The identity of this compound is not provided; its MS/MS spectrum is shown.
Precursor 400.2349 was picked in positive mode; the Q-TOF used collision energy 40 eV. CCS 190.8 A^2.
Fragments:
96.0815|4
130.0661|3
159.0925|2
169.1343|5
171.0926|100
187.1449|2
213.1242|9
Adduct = [M+H]+
Formula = C21H29N5O3
Groups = amide; alcohol; urea; benzene ring; piperidine; pyrazole
Name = 3-[(dimethylcarbamoyl)methyl]-3-hydroxy-N-[(3-methyl-1-phenyl-1H-pyrazol-4-yl)methyl]piperidine-1-carboxamide
Smiles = Cc1nn(-c2ccccc2)cc1CNC(=O)N1CCCC(O)(CC(=O)N(C)C)C1
